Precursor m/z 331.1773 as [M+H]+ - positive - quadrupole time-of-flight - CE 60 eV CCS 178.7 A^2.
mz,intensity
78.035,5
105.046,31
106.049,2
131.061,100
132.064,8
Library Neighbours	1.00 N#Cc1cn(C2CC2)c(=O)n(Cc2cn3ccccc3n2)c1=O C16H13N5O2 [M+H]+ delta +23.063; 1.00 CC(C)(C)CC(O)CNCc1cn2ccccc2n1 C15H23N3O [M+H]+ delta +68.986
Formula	C17H22N4O3
Precursor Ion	C17H23N4O3+
Smiles	N1(C(=O)NCc2cn3ccccc3n2)CCOC2(CCCOC2)C1
